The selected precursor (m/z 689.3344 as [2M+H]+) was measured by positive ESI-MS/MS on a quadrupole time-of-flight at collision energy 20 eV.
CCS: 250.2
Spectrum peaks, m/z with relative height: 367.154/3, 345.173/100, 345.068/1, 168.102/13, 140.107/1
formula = C18H21FN4O2
smiles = CC(C)C(C(=O)Nc1ccc(-n2cccn2)c(F)c1)N1CCCC1=O
